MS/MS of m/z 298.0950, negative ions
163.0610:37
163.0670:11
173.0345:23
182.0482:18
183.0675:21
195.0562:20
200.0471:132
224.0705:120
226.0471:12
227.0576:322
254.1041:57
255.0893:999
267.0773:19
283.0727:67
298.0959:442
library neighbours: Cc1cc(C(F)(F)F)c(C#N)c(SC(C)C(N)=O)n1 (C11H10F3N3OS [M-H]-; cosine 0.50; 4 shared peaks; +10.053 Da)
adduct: [M-H]-
formula: C14H13N5O3
smiles: COCc1ncc(-c2noc(-c3cccc(O)c3)n2)c(N)n1
name: 3-{3-[4-amino-2-(methoxymethyl)pyrimidin-5-yl]-1,2,4-oxadiazol-5-yl}phenol
instrument: Bruker timsTOF Pro 2
collision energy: 20 eV
ccs: 174.7
